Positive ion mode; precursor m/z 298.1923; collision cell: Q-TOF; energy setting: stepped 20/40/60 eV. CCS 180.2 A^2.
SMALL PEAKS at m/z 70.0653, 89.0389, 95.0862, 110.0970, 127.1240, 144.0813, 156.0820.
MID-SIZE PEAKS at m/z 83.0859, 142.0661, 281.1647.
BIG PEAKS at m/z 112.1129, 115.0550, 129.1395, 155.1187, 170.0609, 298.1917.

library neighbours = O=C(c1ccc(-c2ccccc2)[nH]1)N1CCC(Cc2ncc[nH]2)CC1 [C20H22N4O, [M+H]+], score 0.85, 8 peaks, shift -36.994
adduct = [M+H]+
candidate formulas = C18H23N3O (+3.1 ppm), C13H29FNO3P (-6.3 ppm), C11H20FN9 (+8.3 ppm), C15H27N3OS (-8.3 ppm); 14 CHNOPSFCl formulas within 10 ppm
formula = C18H23N3O
fragments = 281.1647 C18H21N2O+; 170.0609 C11H8NO+; 155.1187 C8H15N2O+; 142.0661 C10H8N+; 129.1395 C7H17N2+; 112.1129 C7H14N+; 83.0859 C6H11+; 70.0653 C4H8N+
smiles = CC1CCN(C(=O)c2ccc(-c3ccccc3)[nH]2)C(CN)C1
